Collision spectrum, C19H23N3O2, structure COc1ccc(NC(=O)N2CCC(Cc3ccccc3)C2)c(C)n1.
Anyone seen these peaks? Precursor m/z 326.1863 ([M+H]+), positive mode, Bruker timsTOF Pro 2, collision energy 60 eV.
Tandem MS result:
165.067 43 C8H9N2O2+
150.043 100 C7H6N2O2+
135.055 2 C7H7N2O+
133.040 34 C7H5N2O+
122.048 56 C6H6N2O+
121.040 27 C6H5N2O+
117.071 2 C9H9+
106.029 3 C6H4NO+
105.045 39 C6H5N2+
94.053 9 C5H6N2+
91.055 5 C7H7+
90.035 5 C6H4N+
78.034 16 C5H4N+
